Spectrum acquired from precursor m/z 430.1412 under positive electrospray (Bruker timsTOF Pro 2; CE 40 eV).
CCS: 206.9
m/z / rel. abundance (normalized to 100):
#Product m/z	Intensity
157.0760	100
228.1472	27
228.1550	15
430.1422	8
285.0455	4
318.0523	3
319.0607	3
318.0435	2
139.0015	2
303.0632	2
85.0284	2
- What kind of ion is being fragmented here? [M+Na]+
- what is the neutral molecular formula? C22H22ClN5O
- Canonical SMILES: CCCN(Cc1ccn(-c2ccccc2)n1)Cc1nnc(-c2ccccc2Cl)o1
